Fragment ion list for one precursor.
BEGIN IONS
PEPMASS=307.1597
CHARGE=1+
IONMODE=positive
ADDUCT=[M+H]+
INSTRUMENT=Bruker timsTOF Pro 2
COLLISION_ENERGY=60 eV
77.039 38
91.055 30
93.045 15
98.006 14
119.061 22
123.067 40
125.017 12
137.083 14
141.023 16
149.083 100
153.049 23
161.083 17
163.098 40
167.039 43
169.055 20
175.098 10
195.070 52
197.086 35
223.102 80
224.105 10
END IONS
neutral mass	306.1514
precursor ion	C15H23N4OS+
fragments	223.102 C10H15N4S+; 195.070 C8H11N4S+; 149.083 C7H9N4+
formula	C15H22N4OS
rdbe	7
groups	aniline nitrogen; thioether; pyrimidine
smiles	c1nc(NC2CC3OCCCC23)cc(N2CCSCC2)n1
